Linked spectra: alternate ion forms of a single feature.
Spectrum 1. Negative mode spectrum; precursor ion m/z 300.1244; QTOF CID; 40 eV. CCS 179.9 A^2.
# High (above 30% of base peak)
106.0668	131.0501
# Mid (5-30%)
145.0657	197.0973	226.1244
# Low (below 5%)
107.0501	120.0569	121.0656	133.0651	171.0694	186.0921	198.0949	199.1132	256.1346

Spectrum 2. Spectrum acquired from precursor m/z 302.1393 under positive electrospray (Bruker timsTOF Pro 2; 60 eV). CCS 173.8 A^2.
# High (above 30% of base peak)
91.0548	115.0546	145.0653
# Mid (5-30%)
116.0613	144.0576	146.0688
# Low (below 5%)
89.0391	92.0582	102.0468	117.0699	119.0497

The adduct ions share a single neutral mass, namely 301.1317 from 300.1244 as [M-H]-, 301.1320 from 302.1393 as [M+H]+.
Question: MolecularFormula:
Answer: C17H19NO4
Question: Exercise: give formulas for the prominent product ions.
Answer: from the [M-H]- precursor, 226.1244 C15H16NO-; 197.0973 C14H13O-; 145.0657 C10H9O-; 131.0501 C9H7O-; 106.0668 C7H8N-
Question: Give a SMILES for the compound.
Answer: C1OCC2CN(Cc3cc4cc(C)ccc4o3)CC12C(=O)O
